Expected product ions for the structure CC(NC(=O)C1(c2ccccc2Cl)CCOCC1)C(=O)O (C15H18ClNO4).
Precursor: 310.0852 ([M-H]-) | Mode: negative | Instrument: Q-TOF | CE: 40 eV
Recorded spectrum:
**Abundant, over 30%** 202.0865 [C12H12NO2-]
**Less abundant, 5 to 30%** 142.0656, 159.0795, 170.0615 [C11H8NO-], 202.0966
**Low abundance, up to 5%** 186.0906 [C12H12NO-]
